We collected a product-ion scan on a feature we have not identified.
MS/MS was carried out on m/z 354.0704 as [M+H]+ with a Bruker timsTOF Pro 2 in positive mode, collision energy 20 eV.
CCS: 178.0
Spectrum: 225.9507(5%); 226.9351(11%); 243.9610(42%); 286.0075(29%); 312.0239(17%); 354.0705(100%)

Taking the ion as [M+H]+, the neutral mass is 354.0704 - 1.0073 = 353.0631 Da.
Elemental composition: C16H20BrNO3, +1.3 ppm, RDBE 7.
Interpretation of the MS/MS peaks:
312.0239 C13H15BrNO3+, loss of propene (C3H6)
286.0075 C11H13BrNO3+, loss of C5H8
243.9610 C8H7BrNO3+, loss of C8H14
226.9351 C8H4BrO3+, loss of C8H17N
225.9507 C8H5BrNO2+, loss of C8H16O
Observed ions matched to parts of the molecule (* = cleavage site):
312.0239 *N(CC1CCC1)C(=O)c1cc(Br)cc(C(=O)O)c1
286.0075 *N(C(=O)c1cc(Br)cc(C(=O)O)c1)C(C)C
243.9610 *N(*)C(=O)c1cc(Br)cc(C(=O)O)c1
226.9351 *C(=O)c1cc(Br)cc(C(=O)O)c1
The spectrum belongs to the C16H20BrNO3 compound CC(C)N(CC1CCC1)C(=O)c1cc(Br)cc(C(=O)O)c1.
